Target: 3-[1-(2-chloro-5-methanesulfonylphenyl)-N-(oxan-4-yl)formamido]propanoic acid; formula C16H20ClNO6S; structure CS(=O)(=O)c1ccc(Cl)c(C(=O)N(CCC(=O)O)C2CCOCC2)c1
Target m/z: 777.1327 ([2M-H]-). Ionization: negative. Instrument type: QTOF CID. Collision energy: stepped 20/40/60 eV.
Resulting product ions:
strong (>30%): 388.063 [C16H19ClNO6S-]
medium (5-30%): 188.978 [C7H6ClO2S-] 316.042 [C13H15ClNO4S-]
weak (<5%): 352.085 [C16H18NO6S-]
Collision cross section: 259.3
